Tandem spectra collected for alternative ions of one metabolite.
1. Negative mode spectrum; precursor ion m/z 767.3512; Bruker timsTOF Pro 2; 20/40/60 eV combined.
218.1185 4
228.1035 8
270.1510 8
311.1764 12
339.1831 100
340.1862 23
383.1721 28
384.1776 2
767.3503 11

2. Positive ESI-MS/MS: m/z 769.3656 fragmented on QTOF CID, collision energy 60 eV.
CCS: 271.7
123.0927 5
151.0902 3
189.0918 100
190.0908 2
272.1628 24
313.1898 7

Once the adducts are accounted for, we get 384.1792 from 767.3512 as [2M-H]-; 384.1792 from 769.3656 as [2M+H]+.
{"formula": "C20H24N4O4", "fragments": "from the [2M+H]+ precursor, 189.0918 C12H13O2+", "name": "1-{1-[4-(oxan-4-yl)benzoyl]piperidin-3-yl}-1H-1,2,3-triazole-4-carboxylic acid", "smiles": "O=C(O)c1cn(C2CCCN(C(=O)c3ccc(C4CCOCC4)cc3)C2)nn1"}
